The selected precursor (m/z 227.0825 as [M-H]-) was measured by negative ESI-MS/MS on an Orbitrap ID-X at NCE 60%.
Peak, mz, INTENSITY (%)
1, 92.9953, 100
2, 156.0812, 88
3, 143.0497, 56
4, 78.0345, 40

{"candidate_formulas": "C13H12N2O2 (-0.4 ppm), C5H14ClFN6O (-1.7 ppm), C6H12N8S (-3.5 ppm), C8H15F3N2S (-4.5 ppm), C7H18Cl2N4 (-4.7 ppm); 7 CHNOPSFCl formulas within 5 ppm", "formula": "C13H12N2O2", "precursor_ion": "C13H11N2O2-", "fragments": "156.0812 C11H10N-; 78.0345 C5H4N-", "groups": "carboxylic acid, benzene ring, pyrazole", "smiles": "O=C(O)C1CC1c1cnn(-c2ccccc2)c1"}
